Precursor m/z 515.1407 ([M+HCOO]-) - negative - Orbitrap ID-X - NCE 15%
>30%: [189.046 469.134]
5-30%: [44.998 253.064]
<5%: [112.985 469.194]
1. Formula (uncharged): C23H23FN4O4S
2. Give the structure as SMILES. O=C(NCCn1nc(-c2ccc(F)cc2)ccc1=O)c1ccc(S(=O)(=O)N2CCCC2)cc1
